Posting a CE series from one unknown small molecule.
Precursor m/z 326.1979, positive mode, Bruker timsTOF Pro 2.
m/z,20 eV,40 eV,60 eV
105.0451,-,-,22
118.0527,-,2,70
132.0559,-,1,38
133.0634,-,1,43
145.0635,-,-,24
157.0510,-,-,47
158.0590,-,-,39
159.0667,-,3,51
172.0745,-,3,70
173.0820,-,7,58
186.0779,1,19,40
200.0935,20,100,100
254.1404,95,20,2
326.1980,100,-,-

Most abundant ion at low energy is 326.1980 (C18H24N5O+); at high energy it is 200.0935 (C10H10N5+).
The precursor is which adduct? [M+H]+
Product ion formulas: 254.1404 C14H16N5+; 200.0935 C10H10N5+; 186.0779 C9H8N5+; 159.0667 C8H7N4+; 157.0510 C8H5N4+; 132.0559 C7H6N3+; 118.0527 C7H6N2+; 105.0451 C6H5N2+
Which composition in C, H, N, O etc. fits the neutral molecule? C18H23N5O
Deduced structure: c1cnc(-c2ccnc(N3CCCC(OC4CCC4)CC3)n2)cn1
